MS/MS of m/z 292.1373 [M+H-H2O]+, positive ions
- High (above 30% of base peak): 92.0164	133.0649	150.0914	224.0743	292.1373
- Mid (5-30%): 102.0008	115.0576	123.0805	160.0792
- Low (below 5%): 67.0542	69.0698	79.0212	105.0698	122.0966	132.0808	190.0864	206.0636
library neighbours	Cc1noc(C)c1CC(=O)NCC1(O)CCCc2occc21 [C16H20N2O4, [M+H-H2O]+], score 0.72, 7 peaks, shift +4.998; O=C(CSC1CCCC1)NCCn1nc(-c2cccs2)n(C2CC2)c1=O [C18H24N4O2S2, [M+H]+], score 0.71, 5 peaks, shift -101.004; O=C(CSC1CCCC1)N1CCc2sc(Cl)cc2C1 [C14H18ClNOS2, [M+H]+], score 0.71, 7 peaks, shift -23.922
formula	C16H23NO3S
smiles	O=C(CSC1CCCC1)NCC1(O)CCCc2occc21
instrument	Orbitrap ID-X
collision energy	NCE 20
